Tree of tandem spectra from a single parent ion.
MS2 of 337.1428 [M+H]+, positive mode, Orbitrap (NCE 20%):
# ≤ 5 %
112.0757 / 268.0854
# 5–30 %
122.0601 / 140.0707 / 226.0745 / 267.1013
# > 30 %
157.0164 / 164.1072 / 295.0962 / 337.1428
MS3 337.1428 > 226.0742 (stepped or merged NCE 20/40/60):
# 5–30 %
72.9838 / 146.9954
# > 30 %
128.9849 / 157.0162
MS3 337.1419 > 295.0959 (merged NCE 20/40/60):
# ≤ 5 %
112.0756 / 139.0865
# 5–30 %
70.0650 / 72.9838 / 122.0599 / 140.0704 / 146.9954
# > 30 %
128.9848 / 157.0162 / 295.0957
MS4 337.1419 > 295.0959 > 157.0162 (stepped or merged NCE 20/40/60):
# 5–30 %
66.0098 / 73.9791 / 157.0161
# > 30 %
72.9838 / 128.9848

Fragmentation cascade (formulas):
C16H22ClN4O2+ -(C6H9NO)-> C10H13ClN3O+
C16H22ClN4O2+ -(C3H6)-> C13H16ClN4O2+ -(C7H10N2O)-> C6H6ClN2O+
FORMULA	C16H21ClN4O2
SMILES	CCn1ncc(Cl)c1C(=O)N1CCCC1c1cc(C(C)C)no1
NAME	5-[1-(4-CHLORO-1-ETHYL-1H-PYRAZOLE-5-CARBONYL)PYRROLIDIN-2-YL]-3-(PROPAN-2-YL)-1,2-OXAZOLE
